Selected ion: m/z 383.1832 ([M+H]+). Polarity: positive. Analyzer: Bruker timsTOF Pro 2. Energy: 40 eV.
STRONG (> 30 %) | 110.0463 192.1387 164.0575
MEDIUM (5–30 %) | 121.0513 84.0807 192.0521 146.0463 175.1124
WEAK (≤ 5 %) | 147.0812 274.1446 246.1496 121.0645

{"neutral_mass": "382.1753", "precursor_ion": "C19H23N6O3+", "fragments": "192.1387 C12H18NO+; 192.0521 C7H6N5O2+; 175.1124 C12H15O+; 164.0575 C6H6N5O+; 147.0812 C10H11O+; 146.0463 C6H4N5+; 110.0463 C3H4N5+; 84.0807 C5H10N+", "diagnostic_ions": "84.0807 = tetrahydropyridinium (piperidine type)", "formula": "C19H22N6O3", "rdbe": "12", "groups": "amide; methoxy; benzene ring; piperidine", "smiles": "COc1cccc(C2CCN(C(=O)CCc3nc(-c4nnc[nH]4)no3)CC2)c1"}
